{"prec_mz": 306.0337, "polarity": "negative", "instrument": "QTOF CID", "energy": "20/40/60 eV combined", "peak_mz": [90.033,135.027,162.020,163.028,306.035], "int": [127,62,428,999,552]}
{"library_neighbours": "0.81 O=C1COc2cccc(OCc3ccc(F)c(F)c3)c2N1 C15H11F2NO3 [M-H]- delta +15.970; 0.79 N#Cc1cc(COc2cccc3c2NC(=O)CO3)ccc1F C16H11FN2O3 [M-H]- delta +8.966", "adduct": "[M-H]-", "formula": "C15H11ClFNO3", "smiles": "O=C1COc2cccc(OCc3cccc(F)c3Cl)c2N1", "name": "5-[(2-chloro-3-fluorophenyl)methoxy]-3,4-dihydro-2H-1,4-benzoxazin-3-one"}
